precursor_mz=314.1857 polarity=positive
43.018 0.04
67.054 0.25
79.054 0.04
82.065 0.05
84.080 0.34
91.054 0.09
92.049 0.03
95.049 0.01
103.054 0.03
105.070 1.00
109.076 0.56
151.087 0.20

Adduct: [M+H]+
Neutral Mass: 313.1790
Formula: C18H23N3O2
Fragments: 151.087 C8H11N2O+; 109.076 C6H9N2+; 105.070 C8H9+; 84.080 C5H10N+; 67.054 C5H7+
Diagnostic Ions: 91.054 = benzyl/tropylium
Smiles: Cc1nc(C2(NC(=O)CC(C)c3ccccc3)CCCC2)no1
Instrument: Orbitrap ID-X
Collision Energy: NCE 60
